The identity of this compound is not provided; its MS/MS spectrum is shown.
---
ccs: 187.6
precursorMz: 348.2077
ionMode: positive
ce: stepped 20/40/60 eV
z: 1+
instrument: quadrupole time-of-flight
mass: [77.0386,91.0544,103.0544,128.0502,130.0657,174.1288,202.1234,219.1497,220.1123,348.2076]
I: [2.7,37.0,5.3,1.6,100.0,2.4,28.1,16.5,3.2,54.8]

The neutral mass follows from [M+H]+ as 348.2077 - 1.0073 = 347.2004 Da.
Considering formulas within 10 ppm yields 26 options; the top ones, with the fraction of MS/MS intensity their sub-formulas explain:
C19H26FN3O2 -1.4 ppm, 98%
C22H25N3O +1.9 ppm, 100%
C20H30NO2P -2.9 ppm, 90%
C19H29N3OS -7.8 ppm, 98%
Preferred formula C22H25N3O -- +1.9 ppm, RDBE 12, strongest fragment support.
Observed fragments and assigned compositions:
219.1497 C13H19N2O+, loss of C9H7N
202.1234 C13H16NO+, loss of C9H10N2
130.0657 C9H8N+, loss of C13H18N2O
103.0544 C8H7+, loss of C14H19N3O
91.0544 C7H7+, loss of C15H19N3O; benzyl/tropylium
The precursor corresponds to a C22H25N3O species with structure O=C(NCc1cc2ccccc2[nH]1)C1CCN(Cc2ccccc2)CC1.
